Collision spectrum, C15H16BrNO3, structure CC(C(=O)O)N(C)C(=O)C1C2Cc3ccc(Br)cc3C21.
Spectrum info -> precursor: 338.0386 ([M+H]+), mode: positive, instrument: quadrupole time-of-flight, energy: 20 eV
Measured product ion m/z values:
Intense (above 30% of base peak):
234.9756 [C11H8BrO+]
Moderate (5-30%):
156.0570 [C11H8O+] 104.0710 [C4H10NO2+] 128.0624 [C10H8+]
Faint (below 5%):
206.9795 [C10H8Br+]
CCS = 174.8
